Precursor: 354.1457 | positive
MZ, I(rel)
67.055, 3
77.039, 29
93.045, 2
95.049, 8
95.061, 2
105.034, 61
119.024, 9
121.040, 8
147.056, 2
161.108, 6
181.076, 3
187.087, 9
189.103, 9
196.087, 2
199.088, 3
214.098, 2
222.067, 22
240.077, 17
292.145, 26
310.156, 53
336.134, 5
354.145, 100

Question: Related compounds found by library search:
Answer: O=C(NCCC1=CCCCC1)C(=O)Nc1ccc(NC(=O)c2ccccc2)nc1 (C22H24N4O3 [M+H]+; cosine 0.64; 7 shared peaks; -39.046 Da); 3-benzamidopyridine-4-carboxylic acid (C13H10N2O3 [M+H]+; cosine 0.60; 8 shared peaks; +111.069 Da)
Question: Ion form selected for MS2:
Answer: [M+H]+
Question: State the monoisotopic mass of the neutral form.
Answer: 353.1376
Question: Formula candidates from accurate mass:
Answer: C19H19N3O4 (+2.5 ppm), C18H24ClNO4 (-2.7 ppm), C10H22F3N3O7 (-7.3 ppm), C15H21FN5O2P (-9.2 ppm); 64 CHNOPSFCl formulas within 10 ppm
Question: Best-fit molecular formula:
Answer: C19H19N3O4
Question: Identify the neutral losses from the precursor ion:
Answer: CO2 (carbon dioxide) to 310.156
Question: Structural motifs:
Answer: carboxylic acid; amide; benzene ring; pyridine
Question: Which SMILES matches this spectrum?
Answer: O=C(Nc1ccc(NC(=O)C2(C(=O)O)CCCC2)cn1)c1ccccc1
Question: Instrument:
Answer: Bruker timsTOF Pro 2
Question: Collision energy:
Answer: 20/40/60 eV combined
Question: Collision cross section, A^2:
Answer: 191.4
